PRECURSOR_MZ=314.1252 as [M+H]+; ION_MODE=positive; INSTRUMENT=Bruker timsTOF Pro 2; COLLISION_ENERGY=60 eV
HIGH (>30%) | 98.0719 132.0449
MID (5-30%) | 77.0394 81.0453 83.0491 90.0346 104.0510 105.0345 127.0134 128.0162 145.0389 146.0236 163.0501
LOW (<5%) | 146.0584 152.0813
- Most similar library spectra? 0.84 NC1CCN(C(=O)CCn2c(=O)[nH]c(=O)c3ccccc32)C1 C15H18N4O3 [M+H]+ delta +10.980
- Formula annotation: C15H15N5O3
- Elemental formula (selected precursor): C15H16N5O3+
- Fragment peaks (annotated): 163.0501 C8H7N2O2+; 146.0236 C8H4NO2+; 145.0389 C8H5N2O+; 98.0719 C4H8N3+; 81.0453 C4H5N2+; 77.0394 C6H5+
- SMILES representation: c1ccc2c(=O)[nH]c(=O)n(CCC(=O)Nc3ccnn3C)c2c1
